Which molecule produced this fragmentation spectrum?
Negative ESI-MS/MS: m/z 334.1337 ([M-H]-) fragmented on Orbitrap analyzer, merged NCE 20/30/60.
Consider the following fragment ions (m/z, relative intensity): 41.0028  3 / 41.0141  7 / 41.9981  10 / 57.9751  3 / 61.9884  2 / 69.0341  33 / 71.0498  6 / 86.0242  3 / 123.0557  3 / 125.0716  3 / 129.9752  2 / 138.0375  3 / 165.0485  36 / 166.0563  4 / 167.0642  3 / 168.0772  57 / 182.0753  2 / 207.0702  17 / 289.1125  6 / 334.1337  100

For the [M-H]- case the neutral comes to 334.1337 + 1.0073 = 335.1410 Da.
Against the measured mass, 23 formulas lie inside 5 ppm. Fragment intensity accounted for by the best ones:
C14H23ClFN3O3 -0.7 ppm, 92%
C12H19F2N5O4 +1.4 ppm, 72%
C15H21N5O2S -1.8 ppm, 95%
We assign C15H21N5O2S, which fits the MS/MS peaks best (-1.8 ppm; RDBE = 8).
Explained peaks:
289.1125 C14H17N4OS-, loss of formamide (or NH3 + CO) (CH3NO)
207.0702 C9H11N4S-, loss of C6H9NO2
71.0498 C4H7O-, loss of C11H13N5OS
69.0341 C4H5O-, loss of C11H15N5OS
41.9981 CNO-, loss of C14H20N4OS; cyanate
41.0028 C2HO-, loss of C13H19N5OS
Assign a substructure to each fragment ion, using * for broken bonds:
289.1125 *C1(O)CCN(c2nn3cc(C4CCCC4)nc3s2)CC1
207.0702 *N(*)c1nn2cc(C3CCCC3)nc2s1
Identified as NC(=O)C1(O)CCN(c2nn3cc(C4CCCC4)nc3s2)CC1 (molecular formula C15H21N5O2S).
